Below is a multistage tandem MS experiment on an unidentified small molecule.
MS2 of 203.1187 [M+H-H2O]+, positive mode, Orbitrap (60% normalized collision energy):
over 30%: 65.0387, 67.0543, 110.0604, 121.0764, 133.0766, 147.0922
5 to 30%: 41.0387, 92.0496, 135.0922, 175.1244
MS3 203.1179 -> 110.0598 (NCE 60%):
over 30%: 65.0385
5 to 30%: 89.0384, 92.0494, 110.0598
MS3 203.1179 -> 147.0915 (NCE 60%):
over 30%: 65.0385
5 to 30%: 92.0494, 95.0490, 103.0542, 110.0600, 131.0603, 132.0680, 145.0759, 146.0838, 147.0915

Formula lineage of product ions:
C12H15N2O+ -(C6H7N)-> C6H8NO+
C12H15N2O+ -(C3H4O)-> C9H11N2+
1. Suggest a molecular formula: C12H16N2O2
2. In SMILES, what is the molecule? Cc1ccc(N2CCCC(C(=O)O)C2)nc1
3. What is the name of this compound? 1-(5-METHYLPYRIDIN-2-YL)PIPERIDINE-3-CARBOXYLIC ACID
